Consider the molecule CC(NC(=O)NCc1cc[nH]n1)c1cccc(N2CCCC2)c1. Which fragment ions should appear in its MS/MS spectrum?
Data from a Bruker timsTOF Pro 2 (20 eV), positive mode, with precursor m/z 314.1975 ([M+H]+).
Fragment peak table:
S over 30%: 174.129 217.134
M 5 to 30%: 98.072 81.045
W up to 5%: 141.077
Collision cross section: 168.5
